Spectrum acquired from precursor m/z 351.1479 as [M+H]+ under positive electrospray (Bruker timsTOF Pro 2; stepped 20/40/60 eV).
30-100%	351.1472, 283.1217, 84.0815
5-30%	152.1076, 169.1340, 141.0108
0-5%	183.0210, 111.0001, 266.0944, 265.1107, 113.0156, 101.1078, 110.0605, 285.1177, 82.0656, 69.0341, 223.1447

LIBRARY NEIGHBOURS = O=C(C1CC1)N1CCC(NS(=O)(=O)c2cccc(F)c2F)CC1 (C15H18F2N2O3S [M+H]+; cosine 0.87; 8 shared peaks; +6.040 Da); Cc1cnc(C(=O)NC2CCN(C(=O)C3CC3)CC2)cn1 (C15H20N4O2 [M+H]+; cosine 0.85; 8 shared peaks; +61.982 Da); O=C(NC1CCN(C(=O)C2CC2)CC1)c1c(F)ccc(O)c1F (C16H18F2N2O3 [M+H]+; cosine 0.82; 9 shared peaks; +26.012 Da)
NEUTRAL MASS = 350.1397
CANDIDATE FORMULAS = C18H23ClN2O3 (+2.6 ppm), C11H17F3N8O2 (-5.8 ppm), C13H23ClF4N2O2 (+6.3 ppm), C13H20F6N2O2 (-6.5 ppm), C17H20F2N4S (+8.4 ppm); 72 CHNOPSFCl formulas within 10 ppm
FORMULA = C18H23ClN2O3
PRECURSOR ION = C18H24ClN2O3+
GROUPS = amide, benzene ring, piperidine, aryl chloride
SMILES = O=C(CCOc1ccc(Cl)cc1)NC1CCN(C(=O)C2CC2)CC1
